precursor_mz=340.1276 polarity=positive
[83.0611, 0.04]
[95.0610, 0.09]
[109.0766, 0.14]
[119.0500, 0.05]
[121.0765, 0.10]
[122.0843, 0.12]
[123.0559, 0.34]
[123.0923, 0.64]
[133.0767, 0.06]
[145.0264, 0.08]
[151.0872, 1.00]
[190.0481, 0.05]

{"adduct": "[M+H]+", "neutral_mass": "339.1195", "formula": "C16H16F3N3O2", "groups": "amide; benzene ring; imidazole; aryl fluoride", "smiles": "Cc1c[nH]c(C2(NC(=O)Cc3cc(F)c(F)cc3F)CCOC2)n1", "instrument": "Bruker timsTOF Pro 2", "collision_energy": "40 eV", "ccs": "175.2"}
